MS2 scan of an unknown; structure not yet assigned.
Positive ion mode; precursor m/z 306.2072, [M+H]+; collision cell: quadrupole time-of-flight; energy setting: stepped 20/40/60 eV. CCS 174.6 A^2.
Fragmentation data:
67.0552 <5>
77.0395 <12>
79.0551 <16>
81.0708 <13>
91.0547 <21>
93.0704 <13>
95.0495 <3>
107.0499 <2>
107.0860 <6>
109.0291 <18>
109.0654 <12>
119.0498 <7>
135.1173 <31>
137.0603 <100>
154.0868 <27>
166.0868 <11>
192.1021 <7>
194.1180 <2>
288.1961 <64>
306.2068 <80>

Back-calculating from [M+H]+, 306.2072 - 1.0073 yields a neutral mass of 305.1999 Da.
Exam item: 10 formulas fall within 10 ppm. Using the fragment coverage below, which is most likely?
C11H27N7OS +0.5 ppm, 84%
C18H27NO3 +2.7 ppm, 100%
C13H28ClN5O +5.5 ppm, 67%
C11H24FN7O2 +7.8 ppm, 54%
Highest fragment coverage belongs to C18H27NO3, which deviates by +2.7 ppm and has RDBE 6.
Peak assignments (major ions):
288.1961 C18H26NO2+, loss of water (H2O)
154.0868 C8H12NO2+, loss of C10H16O
137.0603 C8H9O2+, loss of C10H19NO
135.1173 C10H15+, loss of C8H13NO3
91.0547 C7H7+, loss of C11H21NO3
The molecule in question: N-({1-oxaspiro[4.5]decan-2-yl}methyl)-3-(propan-2-yl)furan-2-carboxamide (C18H27NO3), SMILES CC(C)c1ccoc1C(=O)NCC1CCC2(CCCCC2)O1.
